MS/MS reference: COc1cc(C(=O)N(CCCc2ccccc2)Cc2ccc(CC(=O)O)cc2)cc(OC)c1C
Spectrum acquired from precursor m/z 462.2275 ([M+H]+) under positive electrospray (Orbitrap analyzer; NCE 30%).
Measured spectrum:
[91.054, 3%]
[105.070, 2%]
[107.049, 7%]
[149.060, 100%]
[153.091, 6%]
[179.071, 48%]
[281.118, 4%]
[314.176, 16%]
[326.176, 3%]
[462.228, 6%]
